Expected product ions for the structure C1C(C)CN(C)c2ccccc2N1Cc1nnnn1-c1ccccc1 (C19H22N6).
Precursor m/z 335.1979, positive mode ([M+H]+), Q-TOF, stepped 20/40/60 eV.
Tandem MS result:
strong (>30%): 133.076 147.092 189.139
medium (5-30%): 132.070 145.077 160.100 173.108 335.198
weak (<5%): 92.050 106.065 131.073
Ion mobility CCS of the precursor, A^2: 180.6
